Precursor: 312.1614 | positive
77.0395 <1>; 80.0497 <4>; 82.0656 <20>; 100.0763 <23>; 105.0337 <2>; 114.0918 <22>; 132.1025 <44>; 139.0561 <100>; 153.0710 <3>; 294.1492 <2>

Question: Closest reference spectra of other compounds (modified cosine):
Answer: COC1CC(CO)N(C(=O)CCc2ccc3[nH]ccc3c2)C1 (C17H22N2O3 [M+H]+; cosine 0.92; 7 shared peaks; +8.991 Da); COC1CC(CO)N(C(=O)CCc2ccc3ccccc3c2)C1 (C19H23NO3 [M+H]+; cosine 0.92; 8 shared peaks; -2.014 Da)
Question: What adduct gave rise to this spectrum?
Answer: [M+H]+
Question: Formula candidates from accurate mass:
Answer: C16H22FNO4 (+2.7 ppm), C11H23ClFN5O2 (+5.4 ppm), C9H25N7OS2 (-6.7 ppm), C9H19F2N7O3 (+7.6 ppm); 26 CHNOPSFCl formulas within 10 ppm
Question: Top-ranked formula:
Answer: C16H22FNO4
Question: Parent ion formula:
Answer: C16H23FNO4+
Question: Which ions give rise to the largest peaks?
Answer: 139.0561 C8H8FO+; 132.1025 C6H14NO2+; 100.0763 C5H10NO+
Question: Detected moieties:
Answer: amide; alcohol; methoxy; benzene ring; pyrrolidine; aryl fluoride
Question: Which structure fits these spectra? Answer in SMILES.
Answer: COc1ccc(CCC(=O)N2CC(OC)CC2CO)cc1F
Question: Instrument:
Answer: Bruker timsTOF Pro 2
Question: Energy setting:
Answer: 40 eV
Question: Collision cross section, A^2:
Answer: 164.7
